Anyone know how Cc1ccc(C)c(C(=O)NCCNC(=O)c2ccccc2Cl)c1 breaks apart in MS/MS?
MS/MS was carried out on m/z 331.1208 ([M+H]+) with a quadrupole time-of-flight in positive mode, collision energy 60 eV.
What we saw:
mz,intensity
77.0396,30
79.0553,34
103.0548,26
105.0705,100
111.0003,4
133.0657,17
138.9952,4
Collision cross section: 180.9
